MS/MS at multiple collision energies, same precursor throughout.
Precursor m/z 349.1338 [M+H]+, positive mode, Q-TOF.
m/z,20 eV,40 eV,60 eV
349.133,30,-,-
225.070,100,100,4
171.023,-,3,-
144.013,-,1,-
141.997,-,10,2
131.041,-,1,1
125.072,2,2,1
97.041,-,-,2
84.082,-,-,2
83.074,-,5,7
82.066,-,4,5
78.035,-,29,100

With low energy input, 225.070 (C10H13N2O2S+) is the prominent product ion; with high energy input, 78.035 (C5H4N+) is.
Which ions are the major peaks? 225.070 C10H13N2O2S+, 141.997 C5H4NO2S+, 78.035 C5H4N+. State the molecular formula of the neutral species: C16H20N4O3S. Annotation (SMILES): O=S(=O)(c1cccnc1)N1CCCCC1c1nnc(C2CCC2)o1.
